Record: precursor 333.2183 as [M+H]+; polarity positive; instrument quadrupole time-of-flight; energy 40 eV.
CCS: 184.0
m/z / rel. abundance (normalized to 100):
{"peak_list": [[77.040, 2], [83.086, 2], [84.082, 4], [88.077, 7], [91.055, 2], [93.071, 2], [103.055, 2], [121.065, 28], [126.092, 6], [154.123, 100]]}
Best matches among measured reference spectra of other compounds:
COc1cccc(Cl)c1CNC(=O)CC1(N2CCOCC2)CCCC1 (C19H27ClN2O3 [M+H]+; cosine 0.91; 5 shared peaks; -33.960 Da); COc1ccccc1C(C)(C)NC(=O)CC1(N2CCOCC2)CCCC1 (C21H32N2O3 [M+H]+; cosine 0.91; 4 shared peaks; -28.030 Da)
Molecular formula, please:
C19H28N2O3
Report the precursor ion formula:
C19H29N2O3+
Major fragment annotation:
154.123 C9H16NO+, 121.065 C8H9O+, 88.077 C4H10NO+
Putative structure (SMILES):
CC(NC(=O)CC1(N2CCOCC2)CCCC1)c1cccc(O)c1
